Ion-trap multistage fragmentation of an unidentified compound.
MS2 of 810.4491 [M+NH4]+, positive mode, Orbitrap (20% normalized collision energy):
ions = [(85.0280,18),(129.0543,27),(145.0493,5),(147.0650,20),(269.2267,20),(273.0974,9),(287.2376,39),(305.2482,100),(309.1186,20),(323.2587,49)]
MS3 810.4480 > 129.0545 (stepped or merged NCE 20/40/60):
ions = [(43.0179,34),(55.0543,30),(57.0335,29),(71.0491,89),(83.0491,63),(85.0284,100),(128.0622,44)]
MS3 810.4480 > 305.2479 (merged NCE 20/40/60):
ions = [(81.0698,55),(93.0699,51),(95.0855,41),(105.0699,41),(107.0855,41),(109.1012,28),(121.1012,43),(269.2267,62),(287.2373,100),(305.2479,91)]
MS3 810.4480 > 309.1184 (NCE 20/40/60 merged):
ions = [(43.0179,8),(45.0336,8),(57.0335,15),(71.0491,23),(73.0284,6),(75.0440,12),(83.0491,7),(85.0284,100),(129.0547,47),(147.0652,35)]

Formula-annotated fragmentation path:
C38H68NO17+ -(C32H59NO14)-> C6H9O3+
C38H68NO17+ -(C18H35NO15)-> C20H33O2+
C38H68NO17+ -(C26H47NO8)-> C12H21O9+
What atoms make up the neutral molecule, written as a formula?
C38H64O17
Class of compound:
Terpene glycosides
Which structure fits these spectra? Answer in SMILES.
CC1OC(OC2C(CO)OC(OC3CCC4(C)C5CCC(C)(C(CO)OC6OC(CO)C(O)C(O)C6O)CC5=CCC4C3(C)C)C(O)C2O)C(O)C(O)C1O
